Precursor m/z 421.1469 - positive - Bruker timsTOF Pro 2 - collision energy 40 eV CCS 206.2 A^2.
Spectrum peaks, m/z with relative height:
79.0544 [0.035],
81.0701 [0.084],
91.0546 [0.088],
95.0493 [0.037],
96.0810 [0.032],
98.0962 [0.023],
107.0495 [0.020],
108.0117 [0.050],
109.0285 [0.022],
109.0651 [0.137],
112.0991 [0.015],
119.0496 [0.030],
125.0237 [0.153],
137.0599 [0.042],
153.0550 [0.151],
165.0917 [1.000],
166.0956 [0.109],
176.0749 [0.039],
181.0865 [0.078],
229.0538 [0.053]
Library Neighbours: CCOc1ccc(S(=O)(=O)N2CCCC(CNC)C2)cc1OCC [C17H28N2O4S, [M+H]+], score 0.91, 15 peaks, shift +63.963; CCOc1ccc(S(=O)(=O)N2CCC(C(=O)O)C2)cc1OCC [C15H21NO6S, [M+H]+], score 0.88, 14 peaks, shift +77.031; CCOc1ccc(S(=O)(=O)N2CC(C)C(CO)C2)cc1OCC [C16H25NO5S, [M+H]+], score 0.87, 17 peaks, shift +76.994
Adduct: [M+H]+
Neutral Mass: 420.1389
Formula: C17H28N2O6S2
Smiles: CCOc1ccc(S(=O)(=O)NC2CCCCC2NS(C)(=O)=O)cc1OCC
